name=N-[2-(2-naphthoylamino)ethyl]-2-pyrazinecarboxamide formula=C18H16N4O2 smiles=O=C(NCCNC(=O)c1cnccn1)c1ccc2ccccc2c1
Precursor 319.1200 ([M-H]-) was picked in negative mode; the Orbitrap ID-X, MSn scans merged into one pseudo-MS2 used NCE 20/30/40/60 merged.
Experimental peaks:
319.1198 (rel. 999); 41.9983 (rel. 829); 122.0353 (rel. 404); 170.0606 (rel. 148); 79.0301 (rel. 21)
